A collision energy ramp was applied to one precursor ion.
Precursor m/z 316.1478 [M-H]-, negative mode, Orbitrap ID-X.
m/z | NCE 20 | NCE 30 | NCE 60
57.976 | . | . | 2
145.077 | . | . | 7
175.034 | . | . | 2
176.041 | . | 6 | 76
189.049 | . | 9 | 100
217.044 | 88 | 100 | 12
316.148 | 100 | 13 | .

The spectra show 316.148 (C17H22N3OS-) as the strongest signal at low energy, with 189.049 (C10H9N2S-) taking its place at high energy.
fragments	217.044 C11H9N2OS-, 189.049 C10H9N2S-, 176.041 C9H8N2S-
formula	C17H23N3OS
smiles	Cc1cc2nc(SCC(=O)N3CCCCCC3)[nH]c2cc1C
name	2-(1-azepanyl)-2-oxoethyl 5,6-dimethyl-1H-benzimidazol-2-yl sulfide
